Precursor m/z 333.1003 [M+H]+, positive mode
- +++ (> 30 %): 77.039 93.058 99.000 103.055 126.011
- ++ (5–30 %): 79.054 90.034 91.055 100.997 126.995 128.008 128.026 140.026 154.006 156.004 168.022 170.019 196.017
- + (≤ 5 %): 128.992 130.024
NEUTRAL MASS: 332.0928
CANDIDATE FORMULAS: C17H17ClN2O3 (+0.8 ppm), C11H18F2O9 (+3.4 ppm), C15H21FO3S2 (+4.2 ppm), C11H17F4N2O3P (+5.2 ppm), C13H21N2O4PS (-8.9 ppm); 79 CHNOPSFCl formulas within 10 ppm
FORMULA: C17H17ClN2O3
PRECURSOR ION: C17H18ClN2O3+
FRAGMENTS: 168.022 C8H7ClNO+; 126.011 C6H5ClN+; 103.055 C8H7+; 90.034 C6H4N+; 77.039 C6H5+
SMILES: CC(=O)Nc1ccc(Cl)c(C(=O)NC(CO)c2ccccc2)c1
INSTRUMENT: Bruker timsTOF Pro 2
COLLISION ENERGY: 60 eV
CCS: 178.9
